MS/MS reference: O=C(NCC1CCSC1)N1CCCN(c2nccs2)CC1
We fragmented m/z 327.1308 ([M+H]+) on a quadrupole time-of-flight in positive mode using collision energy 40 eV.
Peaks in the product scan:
113.0173  31%; 127.0329  56%; 139.0327  8%; 141.0487  72%; 167.0641  10%; 182.0387  70%; 184.0909  100%; 210.0700  82%
CCS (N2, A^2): 167.9
